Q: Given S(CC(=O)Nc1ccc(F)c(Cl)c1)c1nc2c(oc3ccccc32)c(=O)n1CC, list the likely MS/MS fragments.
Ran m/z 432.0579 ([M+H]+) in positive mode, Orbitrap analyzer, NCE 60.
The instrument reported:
172.039 435
190.050 999
201.996 61
203.045 43
231.022 272
231.077 23
259.017 82
